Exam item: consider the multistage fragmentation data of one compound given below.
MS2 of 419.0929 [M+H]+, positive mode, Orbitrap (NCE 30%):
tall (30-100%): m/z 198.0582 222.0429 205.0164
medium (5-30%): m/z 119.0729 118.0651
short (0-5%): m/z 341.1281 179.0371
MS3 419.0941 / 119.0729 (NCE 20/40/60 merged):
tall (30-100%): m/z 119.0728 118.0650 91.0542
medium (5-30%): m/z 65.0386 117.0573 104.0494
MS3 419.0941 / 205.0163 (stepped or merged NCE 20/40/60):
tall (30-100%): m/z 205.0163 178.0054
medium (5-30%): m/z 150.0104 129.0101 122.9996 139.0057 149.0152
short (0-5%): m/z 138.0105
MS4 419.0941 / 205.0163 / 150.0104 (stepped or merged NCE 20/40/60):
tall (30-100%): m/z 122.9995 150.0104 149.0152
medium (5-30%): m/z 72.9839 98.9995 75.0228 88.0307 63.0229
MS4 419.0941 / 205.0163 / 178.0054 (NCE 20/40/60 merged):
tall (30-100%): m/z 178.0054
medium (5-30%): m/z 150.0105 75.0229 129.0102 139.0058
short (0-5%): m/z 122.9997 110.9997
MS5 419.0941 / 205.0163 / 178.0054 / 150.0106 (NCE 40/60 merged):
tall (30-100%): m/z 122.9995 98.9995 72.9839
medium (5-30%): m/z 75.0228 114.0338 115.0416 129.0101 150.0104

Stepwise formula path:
C19H20ClN4O3S+, minus C11H11ClN3O3S gives C8H9N+
C19H20ClN4O3S+, minus C9H14N2O2S gives C10H6ClN2O+, minus C2HNO gives C8H5ClN+
C19H20ClN4O3S+, minus C9H14N2O2S gives C10H6ClN2O+, minus CHN gives C9H5ClNO+, minus CO gives C8H5ClN+
Q: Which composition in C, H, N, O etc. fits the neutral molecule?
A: C19H19ClN4O3S
Q: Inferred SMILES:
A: CC(NC(=O)c1cn[nH]c1-c1ccc(Cl)cc1)c1cccc(NS(C)(=O)=O)c1
